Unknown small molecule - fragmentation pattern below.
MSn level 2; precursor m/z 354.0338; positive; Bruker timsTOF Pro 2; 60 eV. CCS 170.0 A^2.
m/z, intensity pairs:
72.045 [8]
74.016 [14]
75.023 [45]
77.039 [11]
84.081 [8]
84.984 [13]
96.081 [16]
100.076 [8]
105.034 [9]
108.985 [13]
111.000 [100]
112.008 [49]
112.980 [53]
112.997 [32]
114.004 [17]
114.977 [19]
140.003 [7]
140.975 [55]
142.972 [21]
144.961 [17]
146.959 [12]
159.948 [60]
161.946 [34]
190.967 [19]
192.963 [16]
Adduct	[M+H]+
Formula	C13H17Cl2NO4S
Smiles	O=S(=O)(c1ccc(OC)c(Cl)c1Cl)N1CC(C)C(CO)C1
Name	[(3S,4S)-1-(2,3-dichloro-4-methoxybenzenesulfonyl)-4-methylpyrrolidin-3-yl]methanol
